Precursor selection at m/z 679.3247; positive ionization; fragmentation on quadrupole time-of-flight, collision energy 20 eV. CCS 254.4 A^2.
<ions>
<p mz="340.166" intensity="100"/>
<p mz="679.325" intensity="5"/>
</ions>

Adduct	[2M+H]+
Neutral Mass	339.1583
Formula	C19H21N3O3
Fragments	340.166 C19H22N3O3+
